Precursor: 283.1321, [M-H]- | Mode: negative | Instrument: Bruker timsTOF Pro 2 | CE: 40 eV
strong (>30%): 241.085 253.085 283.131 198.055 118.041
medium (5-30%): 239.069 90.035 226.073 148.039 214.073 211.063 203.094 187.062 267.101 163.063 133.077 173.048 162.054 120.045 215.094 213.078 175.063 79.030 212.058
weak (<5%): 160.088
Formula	C14H16N6O
Smiles	CCCn1nccc1C=Cc1nc2c(cnn2C)c(=O)[nH]1
